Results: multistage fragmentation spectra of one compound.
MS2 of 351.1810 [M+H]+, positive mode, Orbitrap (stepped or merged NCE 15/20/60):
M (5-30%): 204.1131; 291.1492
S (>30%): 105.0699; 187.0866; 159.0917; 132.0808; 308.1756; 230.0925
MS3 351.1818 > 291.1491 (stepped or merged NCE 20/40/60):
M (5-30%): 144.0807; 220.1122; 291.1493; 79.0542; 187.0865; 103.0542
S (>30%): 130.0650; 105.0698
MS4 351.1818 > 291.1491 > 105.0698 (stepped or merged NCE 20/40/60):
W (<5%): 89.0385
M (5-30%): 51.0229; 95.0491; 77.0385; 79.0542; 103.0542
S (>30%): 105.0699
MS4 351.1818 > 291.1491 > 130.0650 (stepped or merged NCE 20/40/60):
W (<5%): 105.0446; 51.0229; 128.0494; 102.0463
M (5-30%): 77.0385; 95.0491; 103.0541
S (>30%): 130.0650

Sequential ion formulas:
C20H23N4O2+ -(CH4N2O)-> C19H19N2O+ -(C11H10N2O)-> C8H9+
C20H23N4O2+ -(CH4N2O)-> C19H19N2O+ -(C10H11NO)-> C9H8N+
Give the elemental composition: C20H22N4O2
Write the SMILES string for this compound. c1cccc2[nH]cc(CC(NC(N)=O)C(=O)NC(C)c3ccccc3)c12
